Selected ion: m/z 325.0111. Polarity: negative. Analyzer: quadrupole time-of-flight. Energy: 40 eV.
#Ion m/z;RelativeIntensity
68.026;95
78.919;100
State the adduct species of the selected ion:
[M-H]-
What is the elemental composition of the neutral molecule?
C12H12BrFN4O
Interpreted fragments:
78.919 Br-; 68.026 C2H2N3-
Informative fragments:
78.919 = bromide
SMILES:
Cc1c(Br)cc(F)cc1C(=O)NCCn1ccnn1
